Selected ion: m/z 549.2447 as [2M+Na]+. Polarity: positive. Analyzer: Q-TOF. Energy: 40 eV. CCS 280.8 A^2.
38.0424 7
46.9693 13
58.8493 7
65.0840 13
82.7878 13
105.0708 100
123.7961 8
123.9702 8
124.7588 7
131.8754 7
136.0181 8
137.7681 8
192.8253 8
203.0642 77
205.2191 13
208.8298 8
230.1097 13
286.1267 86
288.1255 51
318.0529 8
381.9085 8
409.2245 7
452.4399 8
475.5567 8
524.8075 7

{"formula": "C13H17N3O3", "smiles": "N1(C2CC2)CN(C(=O)NCCc2ccco2)CC1=O"}
